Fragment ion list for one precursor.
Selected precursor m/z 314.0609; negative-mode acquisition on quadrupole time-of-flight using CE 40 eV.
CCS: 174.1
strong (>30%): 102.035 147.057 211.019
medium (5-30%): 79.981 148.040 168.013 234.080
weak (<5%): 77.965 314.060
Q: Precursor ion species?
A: [M-H]-
Q: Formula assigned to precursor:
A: C15H12N3O3S-
Q: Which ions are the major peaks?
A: 211.019 C8H7N2O3S-; 147.057 C8H7N2O-; 102.035 C7H4N-
Q: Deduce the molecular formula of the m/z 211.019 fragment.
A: C8H7N2O3S-
Q: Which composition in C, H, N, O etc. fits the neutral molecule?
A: C15H13N3O3S
Q: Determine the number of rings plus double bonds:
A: 11
Q: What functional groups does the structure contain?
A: amide; nitrile; sulfonamide; benzene ring
Q: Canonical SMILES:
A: Cc1ccc(NC(=O)c2cccc(C#N)c2)cc1S(N)(=O)=O
Q: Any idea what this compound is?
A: 3-cyano-N-(4-methyl-3-sulfamoylphenyl)benzamide
